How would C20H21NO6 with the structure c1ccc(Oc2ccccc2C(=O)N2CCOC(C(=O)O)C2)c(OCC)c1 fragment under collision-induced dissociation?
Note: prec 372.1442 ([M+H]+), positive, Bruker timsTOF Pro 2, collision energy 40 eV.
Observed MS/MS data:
[185.061,76][C12H9O2+] [212.047,73] [213.055,1000][C13H9O3+] [241.087,468][C15H13O3+]
